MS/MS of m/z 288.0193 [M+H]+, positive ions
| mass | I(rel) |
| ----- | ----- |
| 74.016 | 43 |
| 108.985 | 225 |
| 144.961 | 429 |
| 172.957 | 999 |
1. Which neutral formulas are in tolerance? C12H11Cl2NO3 (+1.5 ppm), C10H13Cl2F2NS (+2.2 ppm), C10H7ClFN3O4 (+3.9 ppm), C9H7F5NO2P (-5.0 ppm); 46 CHNOPSFCl formulas within 10 ppm
2. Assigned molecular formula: C12H11Cl2NO3
3. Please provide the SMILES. O=C(O)CN(C(=O)c1cccc(Cl)c1Cl)C1CC1
4. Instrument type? Bruker timsTOF Pro 2
5. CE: 20/40/60 eV combined
6. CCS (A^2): 156.2
